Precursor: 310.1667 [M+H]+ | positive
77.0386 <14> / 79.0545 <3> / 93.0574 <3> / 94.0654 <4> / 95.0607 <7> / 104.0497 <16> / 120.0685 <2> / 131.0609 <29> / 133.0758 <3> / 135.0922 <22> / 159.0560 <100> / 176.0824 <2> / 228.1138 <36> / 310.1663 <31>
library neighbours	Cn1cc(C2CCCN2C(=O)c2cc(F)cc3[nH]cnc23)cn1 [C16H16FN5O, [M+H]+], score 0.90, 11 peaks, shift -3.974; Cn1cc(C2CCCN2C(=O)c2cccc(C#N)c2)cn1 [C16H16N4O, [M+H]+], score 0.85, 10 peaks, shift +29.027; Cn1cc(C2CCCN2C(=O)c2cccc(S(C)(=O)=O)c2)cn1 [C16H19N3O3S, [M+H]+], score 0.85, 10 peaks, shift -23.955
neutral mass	309.1590
candidate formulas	C17H19N5O (+1.5 ppm), C17H27NS2 (+3.0 ppm), C12H19F4N5 (+5.7 ppm), C14H25F2NO2S (+6.5 ppm); 21 CHNOPSFCl formulas within 10 ppm
formula	C17H19N5O
smiles	c1c(C2CCCN2C(=O)c2cn3ccc(C)cc3n2)cnn1C
instrument	Bruker timsTOF Pro 2
collision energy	stepped 20/40/60 eV
ccs	174.9
